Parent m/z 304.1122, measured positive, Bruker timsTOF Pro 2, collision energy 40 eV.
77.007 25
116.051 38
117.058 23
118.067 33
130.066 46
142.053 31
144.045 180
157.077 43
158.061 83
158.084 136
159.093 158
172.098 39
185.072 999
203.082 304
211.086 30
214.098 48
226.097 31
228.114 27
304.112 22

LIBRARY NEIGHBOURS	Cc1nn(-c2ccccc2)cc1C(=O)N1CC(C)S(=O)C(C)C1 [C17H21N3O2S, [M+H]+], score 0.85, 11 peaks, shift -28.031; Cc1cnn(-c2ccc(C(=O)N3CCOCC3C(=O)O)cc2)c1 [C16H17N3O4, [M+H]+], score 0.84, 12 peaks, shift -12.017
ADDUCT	[M+H]+
NEUTRAL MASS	303.1041
FORMULA	C15H17N3O2S
SMILES	Cc1nn(-c2ccccc2)cc1C(=O)N1CCS(=O)CC1
NAME	4-(3-methyl-1-phenyl-1H-pyrazole-4-carbonyl)-1lambda4-thiomorpholin-1-one
